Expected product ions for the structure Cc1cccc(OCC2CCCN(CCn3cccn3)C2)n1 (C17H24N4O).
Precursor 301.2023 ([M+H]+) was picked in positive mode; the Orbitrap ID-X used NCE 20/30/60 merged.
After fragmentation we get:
strong (>30%): 192.1495 70.0648 124.1118
medium (5-30%): 301.2027 233.1652 81.0695
weak (<5%): 42.0337 95.0600 96.0804 82.0647 55.0539
